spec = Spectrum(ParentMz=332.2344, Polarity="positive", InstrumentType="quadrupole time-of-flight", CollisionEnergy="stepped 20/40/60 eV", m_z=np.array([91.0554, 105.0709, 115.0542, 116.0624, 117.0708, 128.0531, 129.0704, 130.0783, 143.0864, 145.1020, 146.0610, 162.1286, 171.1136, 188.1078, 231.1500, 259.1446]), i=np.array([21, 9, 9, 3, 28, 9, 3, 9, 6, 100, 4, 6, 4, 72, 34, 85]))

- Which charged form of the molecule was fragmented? [M+H]+
- State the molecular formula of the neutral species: C19H29N3O2
- SMILES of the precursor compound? CCC(C)NC(=O)C(C)NC(=O)N1CC(c2ccccc2)CC1C
- What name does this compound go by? N-(butan-2-yl)-2-[(2-methyl-4-phenylpyrrolidine-1-carbonyl)amino]propanamide
